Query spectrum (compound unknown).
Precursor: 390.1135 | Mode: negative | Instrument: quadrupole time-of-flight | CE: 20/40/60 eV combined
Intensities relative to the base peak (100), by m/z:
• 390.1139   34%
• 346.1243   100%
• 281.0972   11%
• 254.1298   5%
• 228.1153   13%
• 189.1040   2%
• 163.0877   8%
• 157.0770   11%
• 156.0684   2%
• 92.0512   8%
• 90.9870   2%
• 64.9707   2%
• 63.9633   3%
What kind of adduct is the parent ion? [M-H]-
What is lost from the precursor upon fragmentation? CO2 (carbon dioxide) to 346.1243
Give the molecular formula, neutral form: C18H21N3O5S
Structural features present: carboxylic acid; amide; sulfone; benzene ring; pyrazole
Inferred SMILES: CCN(C(=O)c1ccc(-n2ncc(C(=O)O)c2C)cc1)C1CCS(=O)(=O)C1
